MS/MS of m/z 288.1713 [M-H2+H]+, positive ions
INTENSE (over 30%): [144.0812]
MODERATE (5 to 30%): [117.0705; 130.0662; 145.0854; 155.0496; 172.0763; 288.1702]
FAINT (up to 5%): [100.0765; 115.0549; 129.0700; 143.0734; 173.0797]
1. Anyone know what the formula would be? C16H23N3O2
2. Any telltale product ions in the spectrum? 100.0765 = methylene-morpholinium
3. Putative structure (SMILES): NCC1CN(C(=O)Cc2cccc3c2CCNC3)CCO1
4. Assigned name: 1-[2-(aminomethyl)morpholin-4-yl]-2-(1,2,3,4-tetrahydroisoquinolin-5-yl)ethan-1-one
5. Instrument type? Bruker timsTOF Pro 2
6. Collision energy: 40 eV
7. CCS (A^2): 174.1
